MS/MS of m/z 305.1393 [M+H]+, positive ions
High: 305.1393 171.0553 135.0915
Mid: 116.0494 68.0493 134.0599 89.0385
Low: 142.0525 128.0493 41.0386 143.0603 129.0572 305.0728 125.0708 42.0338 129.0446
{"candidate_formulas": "C8H14F2N10O (0.0 ppm), C12H23F3O3S (+0.1 ppm), C18H24S2 (+0.3 ppm), C18H16N4O (-1.3 ppm), C11H13FN10 (+3.8 ppm); 18 CHNOPSFCl formulas within 5 ppm", "formula": "C18H16N4O", "fragments": "171.0553 C10H7N2O+, 142.0525 C9H6N2+, 135.0915 C8H11N2+, 128.0493 C9H6N+, 116.0494 C8H6N+", "groups": "amide; benzene ring; pyridine; pyrimidine", "smiles": "Cc1cc(C(=O)Nc2cccc3ncccc23)nc(C2CC2)n1", "instrument": "Orbitrap ID-X, MSn scans merged into one pseudo-MS2", "collision_energy": "stepped or merged NCE 20/40/45/60"}
